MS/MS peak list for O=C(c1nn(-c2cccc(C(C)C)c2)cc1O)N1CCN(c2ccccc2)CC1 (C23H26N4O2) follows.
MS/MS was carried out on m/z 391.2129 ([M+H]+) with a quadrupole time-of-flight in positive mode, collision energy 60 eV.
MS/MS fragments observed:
{"msms": [[229.097, 1.00], [214.073, 0.13], [187.052, 0.04], [163.123, 0.18], [161.108, 0.04], [159.067, 0.04], [159.055, 0.06], [146.097, 0.13], [132.045, 0.17], [131.074, 0.13], [130.066, 0.11], [120.081, 0.51], [119.086, 0.20], [118.065, 0.08], [106.066, 0.04], [104.062, 0.04], [104.050, 0.10], [103.055, 0.04], [91.055, 0.18], [77.039, 0.06]]}
Collision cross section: 208.3
